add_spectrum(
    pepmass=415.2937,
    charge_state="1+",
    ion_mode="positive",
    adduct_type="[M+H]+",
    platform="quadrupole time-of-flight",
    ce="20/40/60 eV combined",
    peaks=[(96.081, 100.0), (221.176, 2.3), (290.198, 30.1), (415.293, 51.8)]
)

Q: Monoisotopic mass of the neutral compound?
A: 414.2856
Q: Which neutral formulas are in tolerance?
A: C20H38F4N2O2 (-1.2 ppm), C21H34N8O (+2.1 ppm), C20H39ClN6O (-2.3 ppm), C21H42F3O2P (-2.5 ppm); 35 CHNOPSFCl formulas within 10 ppm
Q: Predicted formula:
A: C21H34N8O
Q: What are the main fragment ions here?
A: 290.198 C15H24N5O+, 96.081 C6H10N+
Q: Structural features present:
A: tertiary amine, piperidine, piperazine
Q: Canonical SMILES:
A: CC(C)Cn1ncnc1CN1CCCC(n2ncc(N3CCN(C)CC3)cc2=O)C1
